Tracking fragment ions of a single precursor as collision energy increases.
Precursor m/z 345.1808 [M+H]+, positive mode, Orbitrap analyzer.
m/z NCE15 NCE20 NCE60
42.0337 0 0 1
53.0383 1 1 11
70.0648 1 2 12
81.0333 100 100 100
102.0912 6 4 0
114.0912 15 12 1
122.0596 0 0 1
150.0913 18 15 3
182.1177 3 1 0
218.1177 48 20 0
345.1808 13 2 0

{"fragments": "218.1177 C13H16NO2+; 150.0913 C9H12NO+; 114.0912 C6H12NO+; 81.0333 C5H5O+; 70.0648 C4H8N+; 53.0383 C4H5+", "formula": "C19H24N2O4", "smiles": "CCOc1ccccc1NC(=O)N(Cc1ccco1)C1CCOCC1"}
